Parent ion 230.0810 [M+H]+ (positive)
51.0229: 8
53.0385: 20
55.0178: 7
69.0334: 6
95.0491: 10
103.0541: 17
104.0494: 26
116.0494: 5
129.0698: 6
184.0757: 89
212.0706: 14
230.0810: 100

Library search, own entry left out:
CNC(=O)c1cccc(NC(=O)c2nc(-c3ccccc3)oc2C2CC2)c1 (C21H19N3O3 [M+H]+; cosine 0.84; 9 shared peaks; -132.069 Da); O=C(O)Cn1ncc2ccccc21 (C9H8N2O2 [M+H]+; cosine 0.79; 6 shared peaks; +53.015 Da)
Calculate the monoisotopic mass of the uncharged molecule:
229.0739
Candidate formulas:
C13H11NO3 (-0.7 ppm), C5H13ClFN5O2 (-2.0 ppm), C8H14F3NOS (-4.8 ppm); 10 CHNOPSFCl formulas within 5 ppm
Identify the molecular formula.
C13H11NO3
Please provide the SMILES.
c1ccccc1-c1nc(C(=O)O)c(C2CC2)o1
Name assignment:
5-CYCLOPROPYL-2-PHENYL-1,3-OXAZOLE-4-CARBOXYLIC ACID
Instrument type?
Orbitrap ID-X, MSn scans merged into one pseudo-MS2
Energy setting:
merged NCE 15/20/30/40/60
